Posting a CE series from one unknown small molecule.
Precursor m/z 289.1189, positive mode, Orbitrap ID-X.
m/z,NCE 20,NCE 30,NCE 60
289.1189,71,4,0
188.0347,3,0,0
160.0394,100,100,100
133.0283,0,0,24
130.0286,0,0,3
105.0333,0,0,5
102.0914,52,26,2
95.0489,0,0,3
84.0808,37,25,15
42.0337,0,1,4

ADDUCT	[M+H]+
FORMULA	C15H16N2O4
SMILES	CCC1(O)CN(C(=O)CN2C(=O)c3ccccc3C2=O)C1
